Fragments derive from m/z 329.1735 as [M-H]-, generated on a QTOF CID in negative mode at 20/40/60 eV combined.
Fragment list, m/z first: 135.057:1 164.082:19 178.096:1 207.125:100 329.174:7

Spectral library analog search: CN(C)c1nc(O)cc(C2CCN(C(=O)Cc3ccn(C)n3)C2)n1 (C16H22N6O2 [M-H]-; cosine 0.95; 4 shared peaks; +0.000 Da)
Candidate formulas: C16H22N6O2 (+1.1 ppm), C10H28Cl2N8 (-1.9 ppm), C15H26F4O3 (-3.1 ppm), C15H26N2O6 (+5.1 ppm), C8H27ClN10S (-6.6 ppm); 36 CHNOPSFCl formulas within 10 ppm
Elemental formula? C16H22N6O2
Peak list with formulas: 207.125 C10H15N4O-, 164.082 C8H10N3O-
Which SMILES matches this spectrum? CN(C)c1nc(O)cc(C2CCN(C(=O)Cc3ccnn3C)C2)n1
